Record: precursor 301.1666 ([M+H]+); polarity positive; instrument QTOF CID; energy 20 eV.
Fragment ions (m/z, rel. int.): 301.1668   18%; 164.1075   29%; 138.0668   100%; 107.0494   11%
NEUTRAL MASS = 300.1586
CANDIDATE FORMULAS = C10H26Cl2N6 (-0.9 ppm), C16H20N4O2 (+2.3 ppm), C13H24ClF3N2 (+4.4 ppm), C10H22F2N4O4 (-5.3 ppm), C10H25ClN4O4 (+9.6 ppm); 25 CHNOPSFCl formulas within 10 ppm
FORMULA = C16H20N4O2
GROUPS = phenol, urea, benzene ring, pyrazole
SMILES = Cc1cc(NC(=O)N(Cc2cccc(O)c2)C2CC2)n(C)n1
